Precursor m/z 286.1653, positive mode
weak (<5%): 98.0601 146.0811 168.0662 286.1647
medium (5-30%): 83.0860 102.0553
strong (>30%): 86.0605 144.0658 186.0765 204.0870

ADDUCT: [M+H]+
FORMULA: C14H23NO5
FRAGMENTS: 204.0870 C8H14NO5+; 144.0658 C6H10NO3+; 86.0605 C4H8NO+
GROUPS: carboxylic acid; amide; morpholine
SMILES: O=C(O)CC1COCCN1C(=O)COC1CCCCC1
NAME: 2-{4-[2-(cyclohexyloxy)acetyl]morpholin-3-yl}acetic acid
INSTRUMENT: Bruker timsTOF Pro 2
COLLISION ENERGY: 20/40/60 eV combined
CCS: 168.5
